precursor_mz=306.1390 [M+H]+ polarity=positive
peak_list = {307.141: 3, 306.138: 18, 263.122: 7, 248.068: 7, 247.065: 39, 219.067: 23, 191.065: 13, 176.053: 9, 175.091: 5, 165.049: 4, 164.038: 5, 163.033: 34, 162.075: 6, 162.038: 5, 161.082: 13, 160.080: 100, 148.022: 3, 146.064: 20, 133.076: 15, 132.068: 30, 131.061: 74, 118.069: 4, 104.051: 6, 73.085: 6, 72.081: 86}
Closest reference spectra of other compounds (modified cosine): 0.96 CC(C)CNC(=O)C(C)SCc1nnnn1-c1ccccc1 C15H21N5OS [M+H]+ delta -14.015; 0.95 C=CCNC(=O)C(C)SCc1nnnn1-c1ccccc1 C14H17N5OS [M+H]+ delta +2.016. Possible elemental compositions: C9H22F2N3O4P (+0.4 ppm), C11H20FN5O2S (-1.5 ppm), C14H19N5OS (+2.3 ppm), C18H21ClFN (-9.6 ppm); 27 CHNOPSFCl formulas within 10 ppm. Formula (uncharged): C14H19N5OS. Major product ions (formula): 247.065 C11H11N4OS+; 160.080 C7H14NOS+; 146.064 C6H12NOS+; 118.069 C5H12NS+; 72.081 C4H10N+. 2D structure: CCCNC(=O)C(C)SCc1nnnn1-c1ccccc1. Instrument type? Bruker timsTOF Pro 2. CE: 20 eV. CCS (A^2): 172.8.
